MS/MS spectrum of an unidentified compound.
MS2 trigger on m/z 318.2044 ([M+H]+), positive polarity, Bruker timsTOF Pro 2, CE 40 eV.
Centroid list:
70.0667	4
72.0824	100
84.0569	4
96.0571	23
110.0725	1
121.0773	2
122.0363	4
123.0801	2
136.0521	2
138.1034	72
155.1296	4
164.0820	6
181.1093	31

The [M+H]+ assignment implies a neutral mass of 318.2044 - 1.0073 = 317.1971 Da.
16 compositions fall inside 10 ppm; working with C15H23N7O (+2.3 ppm; RDBE 8).
Fragment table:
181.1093 C8H13N4O+, loss of C7H11N3
164.0820 C8H10N3O+, loss of C7H14N4
138.1034 C7H12N3+, loss of C8H12N4O
122.0363 C5H4N3O+, loss of C10H20N4
96.0571 C4H6N3+, loss of C11H18N4O
72.0824 C4H10N+, loss of C11H14N6O
70.0667 C4H8N+, loss of C11H16N6O
Which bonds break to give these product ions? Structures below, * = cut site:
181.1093 *C(=O)Nc1ccn(CCN(C)C)n1
164.0820 *C(=O)Nc1cc(C2CC2C)n[nH]1
138.1034 *c1ccn(CCN(C)C)n1
122.0363 *Cn1ccc(NC(*)=O)n1
Candidate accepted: CC1CC1c1cc(NC(=O)Nc2ccn(CCN(C)C)n2)[nH]n1, C15H23N7O.
Record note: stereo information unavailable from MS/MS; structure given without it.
